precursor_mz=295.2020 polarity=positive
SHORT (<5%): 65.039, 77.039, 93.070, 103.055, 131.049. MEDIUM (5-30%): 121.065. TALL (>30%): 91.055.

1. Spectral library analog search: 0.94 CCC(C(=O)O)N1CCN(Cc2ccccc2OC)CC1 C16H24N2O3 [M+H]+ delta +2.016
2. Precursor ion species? [M+H]+
3. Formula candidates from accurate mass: C16H26N2O3 (+1.3 ppm), C14H28F2N2S (+2.0 ppm), C15H31ClO3 (-4.9 ppm), C16H29ClF2 (+7.3 ppm); 13 CHNOPSFCl formulas within 10 ppm
4. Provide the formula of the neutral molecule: C16H26N2O3
5. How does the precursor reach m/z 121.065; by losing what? C8H18N2O2
6. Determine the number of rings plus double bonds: 5
7. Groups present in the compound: amide; alcohol; methoxy; secondary amine; benzene ring
8. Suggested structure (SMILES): COc1ccccc1CC(C)(CO)NCC(=O)NC(C)C
9. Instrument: Bruker timsTOF Pro 2
10. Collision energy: 60 eV
11. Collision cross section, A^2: 172.9
